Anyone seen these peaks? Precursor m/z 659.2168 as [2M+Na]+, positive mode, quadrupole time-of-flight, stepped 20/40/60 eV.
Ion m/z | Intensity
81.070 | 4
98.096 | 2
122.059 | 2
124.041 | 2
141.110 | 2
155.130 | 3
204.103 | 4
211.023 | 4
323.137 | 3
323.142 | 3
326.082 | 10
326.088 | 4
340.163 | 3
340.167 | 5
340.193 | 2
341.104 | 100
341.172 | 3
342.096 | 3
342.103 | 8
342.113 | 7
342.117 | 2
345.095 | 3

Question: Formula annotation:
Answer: C15H18N4O2S
Question: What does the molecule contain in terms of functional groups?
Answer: amide, benzene ring
Question: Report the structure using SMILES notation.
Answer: CS(=O)c1nncn1CC(=O)NC(c1ccccc1)C1CC1
